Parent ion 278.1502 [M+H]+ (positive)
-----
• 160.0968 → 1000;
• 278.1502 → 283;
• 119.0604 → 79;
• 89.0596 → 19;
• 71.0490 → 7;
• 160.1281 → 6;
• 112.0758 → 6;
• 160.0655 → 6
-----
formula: C14H19N3O3
rdbe: 7
smiles: CC(O)C(=O)NC(C)(CO)Cn1cnc2ccccc21
instrument: Orbitrap ID-X
collision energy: NCE 20%
